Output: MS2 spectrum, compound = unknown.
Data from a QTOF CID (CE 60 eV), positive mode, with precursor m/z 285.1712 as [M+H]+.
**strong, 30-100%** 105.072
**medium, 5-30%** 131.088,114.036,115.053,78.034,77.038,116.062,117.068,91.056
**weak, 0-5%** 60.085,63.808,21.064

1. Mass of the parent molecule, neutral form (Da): 284.1637
2. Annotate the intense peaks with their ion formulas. 131.088 C10H11+; 105.072 C8H9+; 91.056 C7H7+; 77.038 C6H5+
3. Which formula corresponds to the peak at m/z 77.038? C6H5+
4. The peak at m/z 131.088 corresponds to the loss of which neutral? C6H10N4O
5. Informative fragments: 91.056 = benzyl/tropylium, 77.038 = phenyl
6. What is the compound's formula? C16H20N4O
7. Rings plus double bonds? 9
8. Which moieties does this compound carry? amide, secondary amine, benzene ring
9. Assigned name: 2-{[1-(2,6-dimethylphenyl)ethyl]amino}-N-(pyridazin-3-yl)acetamide
10. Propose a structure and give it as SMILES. Cc1cccc(C)c1C(C)NCC(=O)Nc1cccnn1
